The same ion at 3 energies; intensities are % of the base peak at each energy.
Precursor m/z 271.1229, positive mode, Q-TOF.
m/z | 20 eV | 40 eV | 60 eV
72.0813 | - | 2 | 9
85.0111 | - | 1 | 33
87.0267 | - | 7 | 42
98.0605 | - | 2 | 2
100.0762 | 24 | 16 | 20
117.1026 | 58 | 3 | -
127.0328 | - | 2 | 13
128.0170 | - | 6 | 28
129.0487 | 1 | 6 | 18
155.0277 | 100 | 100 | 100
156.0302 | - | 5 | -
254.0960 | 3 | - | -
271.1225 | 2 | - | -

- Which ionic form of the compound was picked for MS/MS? [M+H]+
- Determine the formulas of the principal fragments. 155.0277 C6H7N2OS+, 129.0487 C5H9N2S+, 127.0328 C5H7N2S+, 117.1026 C5H13N2O+, 100.0762 C5H10NO+
- Molecular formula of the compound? C11H18N4O2S
- Elucidated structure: Cc1nc(NC(=O)NCC(C)(C)C(N)=O)sc1C
